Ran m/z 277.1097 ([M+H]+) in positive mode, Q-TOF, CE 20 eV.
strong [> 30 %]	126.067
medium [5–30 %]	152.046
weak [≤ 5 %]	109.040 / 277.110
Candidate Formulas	C13H13FN4O2 (+0.6 ppm), C10H17ClF4N2 (+2.8 ppm), C10H14F2N4O3 (-3.5 ppm), C13H16N4OS (-7.5 ppm); 28 CHNOPSFCl formulas within 10 ppm
Formula	C13H13FN4O2
Groups	methoxy; urea; benzene ring; pyrimidine; aryl fluoride
Smiles	COc1nccc(NC(=O)NCc2cccc(F)c2)n1
